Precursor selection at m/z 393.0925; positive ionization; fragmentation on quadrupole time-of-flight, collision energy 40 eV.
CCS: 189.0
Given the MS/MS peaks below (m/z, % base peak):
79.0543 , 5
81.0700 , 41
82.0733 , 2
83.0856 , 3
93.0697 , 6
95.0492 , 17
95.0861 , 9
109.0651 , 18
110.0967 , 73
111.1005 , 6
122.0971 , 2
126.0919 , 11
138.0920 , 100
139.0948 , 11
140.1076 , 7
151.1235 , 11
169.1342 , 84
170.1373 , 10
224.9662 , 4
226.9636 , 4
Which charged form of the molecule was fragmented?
[M+H]+
Label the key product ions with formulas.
169.1342 C9H17N2O+, 138.0920 C8H12NO+, 110.0967 C7H12N+
Elemental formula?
C17H21BrN4O2
Compound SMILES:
C1CCC(C(=O)NC)C(NCc2nnc(-c3ccccc3Br)o2)C1
